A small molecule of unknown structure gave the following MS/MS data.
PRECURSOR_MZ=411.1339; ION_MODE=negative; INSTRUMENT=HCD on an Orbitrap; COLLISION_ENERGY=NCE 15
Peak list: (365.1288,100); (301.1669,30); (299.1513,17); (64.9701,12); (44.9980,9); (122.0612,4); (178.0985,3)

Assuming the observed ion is [M+HCOO]-, M is 411.1339 - 44.9982 = 366.1357 Da.
Formula: C16H22N4O4S, -1.3 ppm, RDBE 8 (one of 48 candidates at 5 ppm).
Peak-by-peak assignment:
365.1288 C16H21N4O4S-, loss of formic acid from the adduct (CH2O2)
301.1669 C16H21N4O2-, loss of CH2O4S
299.1513 C16H19N4O2-, loss of CH4O4S
122.0612 C7H8NO-, loss of C10H15N3O5S
64.9701 HO2S-, loss of C17H22N4O4
Fragments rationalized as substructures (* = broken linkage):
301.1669 *CCC(C(N)=O)C1(*)CN(C(=O)c2ccc(NC(C)C)nc2)C1
299.1513 *CCC(C(N)=O)C1(*)CN(C(=O)c2ccc(NC(C)C)nc2)C1
This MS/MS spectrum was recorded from CC(C)Nc1ccc(C(=O)N2CC3(C2)C(C(N)=O)CCS3(=O)=O)cn1, which has the formula C16H22N4O4S.
